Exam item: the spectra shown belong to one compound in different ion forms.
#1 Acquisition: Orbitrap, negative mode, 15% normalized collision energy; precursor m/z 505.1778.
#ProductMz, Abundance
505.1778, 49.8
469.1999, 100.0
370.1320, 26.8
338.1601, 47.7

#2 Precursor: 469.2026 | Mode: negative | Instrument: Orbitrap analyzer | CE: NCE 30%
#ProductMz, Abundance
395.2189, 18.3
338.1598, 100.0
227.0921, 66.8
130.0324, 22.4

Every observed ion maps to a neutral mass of 470.2084 from 505.1778 as [M+Cl]-, 470.2099 from 469.2026 as [M-H]-.
What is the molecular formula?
C23H30N6O3S
Structure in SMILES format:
CCCn1c(=O)c2ccc(C(=O)NC3CCCC3)cc2n2c(SCC(=O)NC(C)C)nnc12
